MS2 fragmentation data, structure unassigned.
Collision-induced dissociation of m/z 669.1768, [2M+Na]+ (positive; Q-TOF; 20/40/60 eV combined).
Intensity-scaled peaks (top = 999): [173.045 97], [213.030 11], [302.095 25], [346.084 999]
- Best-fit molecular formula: C14H17N3O4S
- Structure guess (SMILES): CC(C)n1cnc(S(=O)(=O)N(C)c2ccccc2C(=O)O)c1
